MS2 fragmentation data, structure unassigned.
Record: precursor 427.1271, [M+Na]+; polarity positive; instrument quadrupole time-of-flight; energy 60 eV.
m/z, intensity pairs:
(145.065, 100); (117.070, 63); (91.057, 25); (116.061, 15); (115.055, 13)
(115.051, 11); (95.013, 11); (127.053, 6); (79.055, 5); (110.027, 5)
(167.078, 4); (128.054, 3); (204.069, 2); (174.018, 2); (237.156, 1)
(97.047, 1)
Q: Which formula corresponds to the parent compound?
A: C23H20N2O5
Q: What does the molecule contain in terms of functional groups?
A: amide; benzene ring; furan
Q: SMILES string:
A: c1cccc2oc(C(C)NC(=O)COc3cccc(NC(=O)c4ccco4)c3)cc12
